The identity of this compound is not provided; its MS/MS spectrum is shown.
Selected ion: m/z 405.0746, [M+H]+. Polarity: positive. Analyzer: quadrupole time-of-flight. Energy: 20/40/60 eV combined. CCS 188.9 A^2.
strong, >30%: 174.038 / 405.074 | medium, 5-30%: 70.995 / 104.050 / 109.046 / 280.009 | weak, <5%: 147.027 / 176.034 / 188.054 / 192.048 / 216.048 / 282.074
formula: C19H17FN2O3S2
name: N-[(2-fluorophenyl)methyl]-2-[(2-phenyl-1,3-thiazol-4-yl)methanesulfonyl]acetamide
smiles: N(Cc1ccccc1F)C(=O)CS(=O)(=O)Cc1csc(-c2ccccc2)n1
